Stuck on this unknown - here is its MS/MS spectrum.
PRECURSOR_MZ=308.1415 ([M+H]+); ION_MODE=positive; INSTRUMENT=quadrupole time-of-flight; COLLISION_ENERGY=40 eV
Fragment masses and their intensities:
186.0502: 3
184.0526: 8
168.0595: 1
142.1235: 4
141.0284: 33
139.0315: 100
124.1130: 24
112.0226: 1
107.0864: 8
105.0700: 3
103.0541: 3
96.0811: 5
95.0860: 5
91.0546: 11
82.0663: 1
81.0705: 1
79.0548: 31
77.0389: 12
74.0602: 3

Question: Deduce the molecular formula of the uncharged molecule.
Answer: C17H22ClNO2
Question: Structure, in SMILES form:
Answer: Cc1cccc(CC(=O)N2CCC(O)CC23CCC3)c1Cl
